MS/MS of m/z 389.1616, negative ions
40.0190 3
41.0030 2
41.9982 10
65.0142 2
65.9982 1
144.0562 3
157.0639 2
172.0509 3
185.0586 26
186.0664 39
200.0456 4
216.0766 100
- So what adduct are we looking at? [M-H]-
- Based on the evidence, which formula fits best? C22H22N4O3
- Write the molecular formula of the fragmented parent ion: C22H21N4O3-
- Top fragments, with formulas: 216.0766 C11H10N3O2-, 186.0664 C10H8N3O-, 185.0586 C10H7N3O-
- Indicative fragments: 41.9982 = cyanate
- SMILES: c1cc(-c2nc(COC)cc(=O)n2CC(=O)Nc2ccc3c(c2)CCC3)ccn1
- MS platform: Orbitrap ID-X, MSn scans merged into one pseudo-MS2
- Energy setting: merged NCE 15/20/40/60
